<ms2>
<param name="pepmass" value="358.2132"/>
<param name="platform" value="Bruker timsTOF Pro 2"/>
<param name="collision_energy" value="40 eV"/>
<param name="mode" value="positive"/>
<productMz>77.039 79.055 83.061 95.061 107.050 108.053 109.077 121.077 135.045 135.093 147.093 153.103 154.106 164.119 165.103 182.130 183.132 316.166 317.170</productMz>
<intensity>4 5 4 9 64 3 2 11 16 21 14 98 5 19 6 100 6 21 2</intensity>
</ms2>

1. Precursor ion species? [M+H]+
2. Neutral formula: C20H27N3O3
3. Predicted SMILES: CC(C)Oc1ccccc1CC(=O)N1CC(CO)C(c2cnn(C)c2)C1
